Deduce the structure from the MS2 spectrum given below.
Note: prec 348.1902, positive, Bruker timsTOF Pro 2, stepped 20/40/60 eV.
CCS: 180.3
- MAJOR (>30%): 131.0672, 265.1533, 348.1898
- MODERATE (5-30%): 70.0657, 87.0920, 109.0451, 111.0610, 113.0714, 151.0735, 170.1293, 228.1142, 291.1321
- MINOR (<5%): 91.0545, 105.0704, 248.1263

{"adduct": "[M+H]+", "formula": "C16H24F3N3O2", "name": "3-cyclopropyl-1-{1-[3-(trifluoromethyl)cyclohexanecarbonyl]pyrrolidin-3-yl}urea", "smiles": "O=C(NC1CC1)NC1CCN(C(=O)C2CCCC(C(F)(F)F)C2)C1"}
